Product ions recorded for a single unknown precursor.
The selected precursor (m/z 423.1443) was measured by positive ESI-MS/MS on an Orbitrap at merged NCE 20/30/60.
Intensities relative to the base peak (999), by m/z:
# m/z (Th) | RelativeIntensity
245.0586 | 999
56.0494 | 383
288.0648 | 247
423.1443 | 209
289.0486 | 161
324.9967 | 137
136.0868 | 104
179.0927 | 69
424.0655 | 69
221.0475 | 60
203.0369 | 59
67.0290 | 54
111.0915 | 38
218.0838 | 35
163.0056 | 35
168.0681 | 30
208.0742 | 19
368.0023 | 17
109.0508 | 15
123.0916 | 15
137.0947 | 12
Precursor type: [M+H]+. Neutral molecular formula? C20H19ClN8O. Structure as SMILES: Cc1nn(C)c(C)c1C=NNC(=O)c1nc2nc(-c3ccc(Cl)cc3)cc(C)n2n1.
